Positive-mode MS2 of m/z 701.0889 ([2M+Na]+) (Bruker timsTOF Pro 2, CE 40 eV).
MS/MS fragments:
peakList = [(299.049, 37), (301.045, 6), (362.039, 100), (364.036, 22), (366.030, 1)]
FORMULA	C16H15ClFNO2S
